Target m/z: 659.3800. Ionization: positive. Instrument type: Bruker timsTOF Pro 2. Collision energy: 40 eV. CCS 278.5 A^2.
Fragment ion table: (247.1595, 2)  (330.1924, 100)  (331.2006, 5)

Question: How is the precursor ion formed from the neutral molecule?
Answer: [2M+H]+
Question: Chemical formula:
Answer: C17H23N5O2
Question: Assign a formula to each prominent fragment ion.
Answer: 330.1924 C17H24N5O2+
